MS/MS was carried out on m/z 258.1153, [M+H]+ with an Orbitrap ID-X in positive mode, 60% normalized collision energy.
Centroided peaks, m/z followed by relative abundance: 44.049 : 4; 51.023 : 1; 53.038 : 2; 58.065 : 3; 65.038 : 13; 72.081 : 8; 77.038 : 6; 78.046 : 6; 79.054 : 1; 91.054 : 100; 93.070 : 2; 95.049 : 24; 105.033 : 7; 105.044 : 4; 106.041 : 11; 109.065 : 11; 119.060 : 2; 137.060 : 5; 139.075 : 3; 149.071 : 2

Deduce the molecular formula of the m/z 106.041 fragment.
C7H6O+
Suggest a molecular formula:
C12H19NO3S
Structure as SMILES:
CCN(CC)S(=O)(=O)c1ccc(OC)c(C)c1
